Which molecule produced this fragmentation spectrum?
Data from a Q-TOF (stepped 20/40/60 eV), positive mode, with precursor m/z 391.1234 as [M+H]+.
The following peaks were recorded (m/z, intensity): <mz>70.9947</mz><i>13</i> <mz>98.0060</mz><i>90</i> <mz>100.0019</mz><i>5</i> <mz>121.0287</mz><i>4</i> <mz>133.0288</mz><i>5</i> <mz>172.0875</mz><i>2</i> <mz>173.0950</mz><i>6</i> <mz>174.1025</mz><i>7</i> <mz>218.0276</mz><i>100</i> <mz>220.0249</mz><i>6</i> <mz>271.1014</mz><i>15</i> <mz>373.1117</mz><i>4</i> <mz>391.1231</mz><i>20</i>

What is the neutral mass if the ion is [M+H]+? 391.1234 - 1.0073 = 390.1161 Da.
156 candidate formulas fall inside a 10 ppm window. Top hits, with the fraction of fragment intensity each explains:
C18H19FN4O3S -0.2 ppm, 100%
C17H21ClF2N2O4 +0.9 ppm, 100%
C16H21F2N2O5P +1.3 ppm, 100%
C19H23N2O3PS -1.5 ppm, 100%
C21H18N4O2S +2.8 ppm, 100%
Fragment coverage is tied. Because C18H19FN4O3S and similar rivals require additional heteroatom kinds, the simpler C21H18N4O2S is chosen (+2.8 ppm; RDBE 15).
The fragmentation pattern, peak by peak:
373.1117 C21H17N4OS+, loss of water (H2O)
271.1014 C14H15N4S+, loss of C7H4O2
218.0276 C11H8NO2S+, loss of C10H11N3
174.1025 C10H12N3+, loss of C11H7NO2S
133.0288 C8H5O2+, loss of C13H14N4S
121.0287 C7H5O2+, loss of C14H14N4S
98.0060 C4H4NS+, loss of C17H15N3O2
Substructure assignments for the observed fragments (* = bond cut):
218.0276 *C(=O)c1ccccc1OCc1cscn1
174.1025 *Nc1nn(-c2ccccc2)cc1C
133.0288 *COc1ccccc1C(*)=O
121.0287 *Oc1ccccc1C(*)=O
Annotated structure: N-(4-methyl-1-phenyl-1H-pyrazol-3-yl)-2-[(1,3-thiazol-4-yl)methoxy]benzamide (C21H18N4O2S), Cc1cn(-c2ccccc2)nc1NC(=O)c1ccccc1OCc1cscn1
